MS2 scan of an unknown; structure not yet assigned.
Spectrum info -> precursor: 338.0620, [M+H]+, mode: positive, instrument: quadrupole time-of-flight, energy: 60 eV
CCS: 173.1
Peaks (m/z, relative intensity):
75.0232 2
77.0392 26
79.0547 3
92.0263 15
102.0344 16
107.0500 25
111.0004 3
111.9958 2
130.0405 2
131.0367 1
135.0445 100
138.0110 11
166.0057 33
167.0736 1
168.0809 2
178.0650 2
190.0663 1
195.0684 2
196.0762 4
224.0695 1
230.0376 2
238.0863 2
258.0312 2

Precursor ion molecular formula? C16H17ClNO3S+
Proposed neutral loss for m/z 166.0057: C8H12O2S
Identify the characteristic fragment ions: 135.0445 = methylenedioxybenzyl or methoxybenzoyl, 77.0392 = phenyl
Determine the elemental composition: C16H16ClNO3S
From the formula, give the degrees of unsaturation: 9
Structure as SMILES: COc1ccc(C(=O)Nc2ccc(Cl)c(CS(C)=O)c2)cc1
